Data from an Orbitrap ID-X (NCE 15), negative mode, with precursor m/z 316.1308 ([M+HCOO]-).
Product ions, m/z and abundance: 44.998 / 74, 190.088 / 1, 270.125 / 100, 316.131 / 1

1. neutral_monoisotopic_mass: 271.1321
2. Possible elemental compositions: C7H19ClFN7O (+0.9 ppm), C9H23Cl2N5 (-1.7 ppm), C15H17N3O2 (+1.9 ppm); 10 CHNOPSFCl formulas within 5 ppm
3. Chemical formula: C15H17N3O2
4. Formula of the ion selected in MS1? C16H18N3O4-
5. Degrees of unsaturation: 9
6. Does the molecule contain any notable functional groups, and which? amide, benzene ring, pyrazole
7. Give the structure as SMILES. CC1(C)COc2ccc(C(=O)NCc3ccn[nH]3)cc21
